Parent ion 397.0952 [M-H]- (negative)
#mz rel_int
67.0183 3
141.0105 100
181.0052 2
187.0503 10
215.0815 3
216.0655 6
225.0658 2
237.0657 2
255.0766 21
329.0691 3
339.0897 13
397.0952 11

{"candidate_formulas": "C9H19ClF4N8OS (-0.6 ppm), C21H19ClN2O4 (-2.2 ppm), C13H16FN8O4P (+2.2 ppm), C10H21ClF2N4O8 (+2.2 ppm); 94 CHNOPSFCl formulas within 5 ppm", "formula": "C21H19ClN2O4", "fragments": "339.0897 C19H16ClN2O2-, 255.0766 C14H11N2O3-, 187.0503 C10H7N2O2-, 141.0105 C7H6ClO-, 67.0183 C4H3O-", "groups": "amide, benzene ring, furan, aryl chloride", "name": "N-(3-{[(4-chloro-2-methylphenoxy)acetyl]amino}-4-methylphenyl)-2-furamide", "smiles": "Cc1ccc(NC(=O)c2ccco2)cc1NC(=O)COc1ccc(Cl)cc1C", "instrument": "Orbitrap ID-X", "collision_energy": "NCE 30"}
